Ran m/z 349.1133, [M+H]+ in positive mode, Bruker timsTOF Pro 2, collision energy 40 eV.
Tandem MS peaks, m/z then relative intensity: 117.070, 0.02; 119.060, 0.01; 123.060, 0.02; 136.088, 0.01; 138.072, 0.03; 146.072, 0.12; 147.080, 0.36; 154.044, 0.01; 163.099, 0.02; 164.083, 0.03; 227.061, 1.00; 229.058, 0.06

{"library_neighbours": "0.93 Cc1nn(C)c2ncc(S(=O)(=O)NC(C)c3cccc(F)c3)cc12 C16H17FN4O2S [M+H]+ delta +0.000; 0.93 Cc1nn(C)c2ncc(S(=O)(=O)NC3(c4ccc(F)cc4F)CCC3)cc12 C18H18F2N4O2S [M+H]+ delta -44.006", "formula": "C16H17FN4O2S", "precursor_ion": "C16H18FN4O2S+", "fragments": "138.072 C8H9FN+", "groups": "sulfonamide, benzene ring, pyridine, pyrazole, aryl fluoride", "smiles": "Cc1nn(C)c2ncc(S(=O)(=O)NC(C)c3ccc(F)cc3)cc12"}
